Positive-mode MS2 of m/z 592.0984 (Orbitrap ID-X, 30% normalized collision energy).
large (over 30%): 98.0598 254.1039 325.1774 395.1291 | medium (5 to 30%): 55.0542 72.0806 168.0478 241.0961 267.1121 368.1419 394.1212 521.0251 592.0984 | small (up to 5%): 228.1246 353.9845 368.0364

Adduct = [M+H]+
Neutral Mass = 591.0913
Formula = C23H26IN7O2S
Fragments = 521.0251 C19H18IN6O2S+; 395.1291 C19H19N6O2S+; 368.0364 C13H15IN5+; 325.1774 C17H21N6O+; 168.0478 C8H10NOS+; 98.0598 C5H8NO+; 72.0806 C4H10N+; 55.0542 C4H7+
Class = Benzenoids > Benzene and substituted derivatives > N-phenylureas
Smiles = O=C(NCCCNc1nc(Nc2cccc(NC(=O)N3CCCC3)c2)ncc1I)c1cccs1
